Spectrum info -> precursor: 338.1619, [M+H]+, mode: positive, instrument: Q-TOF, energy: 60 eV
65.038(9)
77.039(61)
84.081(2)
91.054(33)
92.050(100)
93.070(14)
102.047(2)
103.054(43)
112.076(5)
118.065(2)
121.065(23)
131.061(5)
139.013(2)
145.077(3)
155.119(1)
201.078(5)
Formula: C18H19N5O2
Precursor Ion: C18H20N5O2+
Fragments: 103.054 C8H7+; 92.050 C6H6N+; 77.039 C6H5+
Smiles: CC(NC(=O)Nc1ccn(Cc2ccccn2)n1)c1cccc(O)c1
